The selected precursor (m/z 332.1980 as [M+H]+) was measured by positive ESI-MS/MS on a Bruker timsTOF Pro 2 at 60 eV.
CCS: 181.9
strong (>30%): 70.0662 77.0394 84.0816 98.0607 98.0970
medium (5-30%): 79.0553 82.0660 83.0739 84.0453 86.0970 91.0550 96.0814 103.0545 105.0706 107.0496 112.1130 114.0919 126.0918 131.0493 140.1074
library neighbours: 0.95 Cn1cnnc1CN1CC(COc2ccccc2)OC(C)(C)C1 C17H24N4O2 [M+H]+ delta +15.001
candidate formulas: C13H28F3N3OS (+0.6 ppm), C16H30NO4P (-1.6 ppm), C18H25N3O3 (+3.4 ppm), C15H27ClFN5 (-9.6 ppm); 24 CHNOPSFCl formulas within 10 ppm
formula: C18H25N3O3
fragments: 105.0706 C8H9+; 98.0970 C6H12N+; 98.0607 C5H8NO+; 91.0550 C7H7+; 84.0816 C5H10N+; 82.0660 C5H8N+; 77.0394 C6H5+; 70.0662 C4H8N+
smiles: CCc1nnc(CN2CC(COc3ccccc3)OC(C)(C)C2)o1
